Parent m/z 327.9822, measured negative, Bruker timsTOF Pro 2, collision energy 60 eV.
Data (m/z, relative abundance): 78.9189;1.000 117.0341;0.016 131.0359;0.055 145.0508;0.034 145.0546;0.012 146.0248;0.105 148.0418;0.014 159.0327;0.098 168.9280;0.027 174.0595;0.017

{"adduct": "[M-H]-", "formula": "C12H12BrNO5", "smiles": "CC(C(=O)O)N(C)C(=O)c1cc(Br)c2c(c1)OCO2"}
